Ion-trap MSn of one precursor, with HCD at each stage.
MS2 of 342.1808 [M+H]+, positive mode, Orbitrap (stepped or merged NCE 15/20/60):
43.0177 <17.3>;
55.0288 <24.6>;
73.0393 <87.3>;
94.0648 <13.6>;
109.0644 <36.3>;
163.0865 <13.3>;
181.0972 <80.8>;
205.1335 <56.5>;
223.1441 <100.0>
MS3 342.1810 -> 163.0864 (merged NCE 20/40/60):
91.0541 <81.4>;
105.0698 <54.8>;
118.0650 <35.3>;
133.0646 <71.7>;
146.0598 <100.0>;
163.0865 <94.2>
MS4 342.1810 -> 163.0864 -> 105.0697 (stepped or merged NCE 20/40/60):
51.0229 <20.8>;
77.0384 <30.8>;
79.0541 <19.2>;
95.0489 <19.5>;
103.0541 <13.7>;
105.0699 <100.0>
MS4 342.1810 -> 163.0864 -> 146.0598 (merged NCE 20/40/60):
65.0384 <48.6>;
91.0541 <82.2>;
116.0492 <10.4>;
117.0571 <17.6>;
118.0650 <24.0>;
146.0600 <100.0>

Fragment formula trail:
C19H24N3O3+ -(C10H13NO2)-> C9H11N2O+ -(CH2N2O)-> C8H9+
C19H24N3O3+ -(C10H13NO2)-> C9H11N2O+ -(H3N)-> C9H8NO+
{"formula": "C19H23N3O3", "smiles": "O=C(NNC(=O)COc1cc(C)ccc1C(C)C)Nc1ccccc1", "name": "2-[(2-isopropyl-5-methylphenoxy)acetyl]-N-phenylhydrazinecarboxamide"}
